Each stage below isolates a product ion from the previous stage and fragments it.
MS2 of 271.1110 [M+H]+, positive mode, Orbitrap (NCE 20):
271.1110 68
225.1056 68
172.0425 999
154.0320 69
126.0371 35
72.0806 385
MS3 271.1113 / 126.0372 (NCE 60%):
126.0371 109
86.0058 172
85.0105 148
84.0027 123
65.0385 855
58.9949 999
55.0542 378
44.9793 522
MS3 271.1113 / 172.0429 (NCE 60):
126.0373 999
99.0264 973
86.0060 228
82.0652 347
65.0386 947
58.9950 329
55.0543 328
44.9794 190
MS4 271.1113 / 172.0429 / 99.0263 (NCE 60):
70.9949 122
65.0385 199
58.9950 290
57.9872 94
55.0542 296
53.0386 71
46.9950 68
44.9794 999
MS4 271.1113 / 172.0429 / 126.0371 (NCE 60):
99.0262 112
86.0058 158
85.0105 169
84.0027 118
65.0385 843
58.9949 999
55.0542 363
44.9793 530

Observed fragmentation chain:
C12H19N2O3S+, minus C6H11NO3 gives C6H8NS+
Deduce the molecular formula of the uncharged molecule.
C12H18N2O3S
Write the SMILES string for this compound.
CCCN(CC(=O)O)C(=O)c1ncsc1C(C)C
